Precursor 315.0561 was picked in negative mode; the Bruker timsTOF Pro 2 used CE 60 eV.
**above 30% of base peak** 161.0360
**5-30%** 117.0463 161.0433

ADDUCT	[M-H]-
NEUTRAL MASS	316.0630
FORMULA	C14H12N4O3S
FRAGMENTS	161.0360 C8H5N2O2-; 117.0463 C7H5N2-
RDBE	11
SMILES	CC(=O)Nc1nc(Cn2c(-c3ccccc3)noc2=O)cs1
NAME	N-{4-[(5-oxo-3-phenyl-4,5-dihydro-1,2,4-oxadiazol-4-yl)methyl]-1,3-thiazol-2-yl}acetamide
